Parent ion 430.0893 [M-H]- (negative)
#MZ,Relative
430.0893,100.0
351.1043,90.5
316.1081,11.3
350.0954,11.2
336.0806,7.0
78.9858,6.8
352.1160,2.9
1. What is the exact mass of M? 431.0973
2. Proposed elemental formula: C20H21N3O4S2
3. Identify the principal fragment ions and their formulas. 351.1043 C19H17N3O2S-; 350.0954 C19H16N3O2S-; 336.0806 C18H14N3O2S-
4. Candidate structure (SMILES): CC1Cc2cc(-c3csc(CC(=O)NCc4ccco4)n3)ccc2N1S(C)(=O)=O
5. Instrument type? Bruker timsTOF Pro 2
6. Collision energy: 20 eV
7. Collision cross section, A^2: 206.1
